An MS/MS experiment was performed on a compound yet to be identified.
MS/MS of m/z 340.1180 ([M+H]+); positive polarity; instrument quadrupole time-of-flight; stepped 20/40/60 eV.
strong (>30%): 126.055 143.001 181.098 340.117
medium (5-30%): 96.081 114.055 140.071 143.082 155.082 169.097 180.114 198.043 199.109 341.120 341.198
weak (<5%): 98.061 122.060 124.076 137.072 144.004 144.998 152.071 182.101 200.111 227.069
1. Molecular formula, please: C14H18ClN5O3
2. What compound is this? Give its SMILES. CNC(=O)C1CC(=O)N(C2CN(C(=O)c3c(Cl)cnn3C)C2)C1
